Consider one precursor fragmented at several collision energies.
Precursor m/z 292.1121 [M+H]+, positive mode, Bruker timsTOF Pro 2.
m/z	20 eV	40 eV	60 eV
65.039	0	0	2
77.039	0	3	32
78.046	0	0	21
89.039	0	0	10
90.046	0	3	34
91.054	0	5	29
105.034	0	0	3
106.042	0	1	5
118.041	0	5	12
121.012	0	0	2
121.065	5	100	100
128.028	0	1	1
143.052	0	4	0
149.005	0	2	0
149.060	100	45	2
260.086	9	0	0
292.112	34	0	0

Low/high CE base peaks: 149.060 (C9H9O2+) / 121.065 (C8H9O+).
Predicted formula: C14H17N3O2S. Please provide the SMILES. COC(=O)c1ccc(CSc2nc(C(C)C)n[nH]2)cc1.
